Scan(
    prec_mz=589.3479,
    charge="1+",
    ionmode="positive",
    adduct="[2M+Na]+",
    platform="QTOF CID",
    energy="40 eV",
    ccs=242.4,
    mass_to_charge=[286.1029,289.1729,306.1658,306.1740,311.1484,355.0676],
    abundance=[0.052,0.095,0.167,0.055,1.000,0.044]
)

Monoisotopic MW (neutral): 283.1784. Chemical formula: C15H25NO4. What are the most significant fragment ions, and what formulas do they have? 306.1658 C15H25NNaO4+. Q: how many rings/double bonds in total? 4.
